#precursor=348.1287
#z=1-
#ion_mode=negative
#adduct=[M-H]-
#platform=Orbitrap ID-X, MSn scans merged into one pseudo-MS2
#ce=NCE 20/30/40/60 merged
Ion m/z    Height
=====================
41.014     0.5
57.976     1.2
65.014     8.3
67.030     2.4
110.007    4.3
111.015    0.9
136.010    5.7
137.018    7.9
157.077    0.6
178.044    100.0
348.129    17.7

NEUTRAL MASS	349.1361
PRECURSOR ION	C19H18N5S-
FORMULA	C19H19N5S
GROUPS	benzene ring, thiophene, imidazole, pyrimidine
SMILES	Cc1nc(NCc2ccccc2Cn2ccnc2)c2c(C)csc2n1
